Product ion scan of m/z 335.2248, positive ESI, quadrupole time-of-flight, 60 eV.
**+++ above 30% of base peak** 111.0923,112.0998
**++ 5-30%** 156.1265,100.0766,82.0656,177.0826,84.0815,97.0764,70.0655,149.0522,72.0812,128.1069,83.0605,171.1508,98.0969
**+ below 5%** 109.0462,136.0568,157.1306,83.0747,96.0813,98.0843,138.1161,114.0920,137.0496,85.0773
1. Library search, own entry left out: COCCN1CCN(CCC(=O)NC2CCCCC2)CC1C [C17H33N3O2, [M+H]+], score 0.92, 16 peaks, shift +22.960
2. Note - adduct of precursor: [M+H]+
3. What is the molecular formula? C18H27FN4O
4. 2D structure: CCn1c(CN2CCN(CC(C)O)C(C)C2)nc2cc(F)ccc21
